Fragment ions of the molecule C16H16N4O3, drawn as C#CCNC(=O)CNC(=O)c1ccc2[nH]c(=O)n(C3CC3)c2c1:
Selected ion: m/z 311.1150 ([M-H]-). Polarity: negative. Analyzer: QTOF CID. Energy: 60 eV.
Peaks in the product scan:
115.029 ... 11% (C7H3N2-)
117.046 ... 28% (C7H5N2-)
131.025 ... 11% (C7H3N2O-)
132.033 ... 100% (C7H4N2O-)
142.040 ... 28% (C8H4N3-)
144.033 ... 89% (C8H4N2O-)
145.040 ... 56% (C8H5N2O-)
157.029 ... 43%
170.036 ... 45% (C9H4N3O-)
172.052 ... 21% (C9H6N3O-)
172.064 ... 65% (C10H8N2O-)
187.039 ... 15%
188.047 ... 24% (C9H6N3O2-)
200.047 ... 25% (C10H6N3O2-)
Ion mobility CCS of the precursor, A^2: 182.3
